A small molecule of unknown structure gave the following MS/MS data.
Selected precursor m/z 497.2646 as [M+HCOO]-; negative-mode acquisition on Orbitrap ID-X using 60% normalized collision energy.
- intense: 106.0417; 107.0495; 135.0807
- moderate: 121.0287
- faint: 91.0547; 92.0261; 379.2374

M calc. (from [M+HCOO]-): 497.2646 - 44.9982 = 452.2664 Da
Elemental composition C27H36N2O4 (-2.5 ppm, RDBE 11), picked from 45 formulas within 5 ppm.
Major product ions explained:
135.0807 C9H11O-, loss of C19H26N2O5
121.0287 C7H5O2-, loss of C21H32N2O4
107.0495 C7H7O-, loss of C21H30N2O5
106.0417 C7H6O-, loss of C21H31N2O5
92.0261 C6H4O-, loss of C22H33N2O5
So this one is Repaglinide, C27H36N2O4, with SMILES CCOc1cc(CC(=O)NC(CC(C)C)c2ccccc2N2CCCCC2)ccc1C(=O)O.
NPClassifier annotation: Terpenoids; Diterpenoids; Abietane diterpenoids
